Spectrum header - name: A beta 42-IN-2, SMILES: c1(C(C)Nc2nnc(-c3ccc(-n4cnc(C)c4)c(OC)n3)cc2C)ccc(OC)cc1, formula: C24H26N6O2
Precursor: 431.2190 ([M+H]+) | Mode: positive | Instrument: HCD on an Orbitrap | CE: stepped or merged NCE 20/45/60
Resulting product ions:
83.0602 (10), 105.0698 (20), 135.0803 (80), 160.0872 (10), 171.0555 (9), 176.0822 (20), 214.0981 (37), 226.0982 (30), 238.0857 (22), 240.1149 (9), 252.1013 (27), 253.1091 (54), 267.1250 (64), 268.1325 (45), 297.1469 (77), 431.2193 (100)
